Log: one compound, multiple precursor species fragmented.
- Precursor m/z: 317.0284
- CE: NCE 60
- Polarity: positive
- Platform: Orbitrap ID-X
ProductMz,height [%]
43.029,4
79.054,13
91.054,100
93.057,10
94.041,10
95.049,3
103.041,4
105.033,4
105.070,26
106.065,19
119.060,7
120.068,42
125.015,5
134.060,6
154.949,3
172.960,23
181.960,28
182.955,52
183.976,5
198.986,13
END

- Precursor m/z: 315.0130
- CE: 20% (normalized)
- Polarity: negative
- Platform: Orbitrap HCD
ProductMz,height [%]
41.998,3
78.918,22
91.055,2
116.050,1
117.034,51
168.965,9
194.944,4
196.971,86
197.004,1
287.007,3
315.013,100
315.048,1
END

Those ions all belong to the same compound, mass 316.0211 from 317.0284 as [M+H]+, 316.0203 from 315.0130 as [M-H]-.
Formula:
C15H13BrN2O
Can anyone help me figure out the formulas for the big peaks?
from the [M-H]- precursor, 196.971 C7H6BrN2-, 117.034 C8H5O-, 78.918 Br-, 41.998 CNO-
Annotated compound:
N'-(4-bromobenzylidene)-2-phenylacetohydrazide
SMILES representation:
O=C(Cc1ccccc1)NN=Cc1ccc(Br)cc1
